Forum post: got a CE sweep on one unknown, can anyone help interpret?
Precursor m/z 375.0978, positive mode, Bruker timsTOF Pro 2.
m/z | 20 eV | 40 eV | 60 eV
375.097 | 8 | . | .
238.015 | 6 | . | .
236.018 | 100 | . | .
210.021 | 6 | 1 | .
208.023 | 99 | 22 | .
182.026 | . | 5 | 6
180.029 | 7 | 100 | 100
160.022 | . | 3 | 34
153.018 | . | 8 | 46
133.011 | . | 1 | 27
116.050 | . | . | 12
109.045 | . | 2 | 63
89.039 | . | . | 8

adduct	[M+H]+
fragments	236.018 C11H7FNO2S+, 109.045 C7H6F+
formula	C19H16F2N2O2S
smiles	c1cc(F)ccc1CCNC(=O)Cn1c(-c2ccccc2F)csc1=O
